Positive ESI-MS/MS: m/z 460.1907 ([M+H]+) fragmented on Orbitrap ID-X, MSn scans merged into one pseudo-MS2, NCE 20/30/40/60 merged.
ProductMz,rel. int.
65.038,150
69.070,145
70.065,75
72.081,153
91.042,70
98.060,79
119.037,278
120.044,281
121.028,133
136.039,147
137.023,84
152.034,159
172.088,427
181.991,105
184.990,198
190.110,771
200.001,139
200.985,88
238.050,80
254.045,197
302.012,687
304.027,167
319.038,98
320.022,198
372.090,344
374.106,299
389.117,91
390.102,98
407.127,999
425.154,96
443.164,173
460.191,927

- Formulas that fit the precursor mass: C22H27FN5O3P (-0.3 ppm), C14H29F4N3O9 (-1.2 ppm), C23H29N3O5S (+1.4 ppm), C21H31F2N3O2S2 (+1.8 ppm); 95 CHNOPSFCl formulas within 5 ppm
- Candidate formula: C23H29N3O5S
- Ion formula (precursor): C23H30N3O5S+
- Predicted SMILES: CC(C)CCOc1ccc(S(=O)(=O)Nc2ccc(C(=O)N3CCCC3)cc2)cc1C(N)=O
